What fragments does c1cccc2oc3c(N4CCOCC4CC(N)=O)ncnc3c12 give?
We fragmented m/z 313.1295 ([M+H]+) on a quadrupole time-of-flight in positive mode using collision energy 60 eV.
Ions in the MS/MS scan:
(185.070 1.000);
(158.054 0.877);
(169.041 0.813) C10H5N2O+;
(197.072 0.640) C12H9N2O+;
(198.069 0.637);
(130.066 0.611);
(170.047 0.449) C10H6N2O+;
(184.064 0.387);
(171.056 0.344) C10H7N2O+;
(212.082 0.337) C12H10N3O+;
(103.042 0.321);
(210.068 0.252) C12H8N3O+;
(168.045 0.217);
(144.045 0.194)
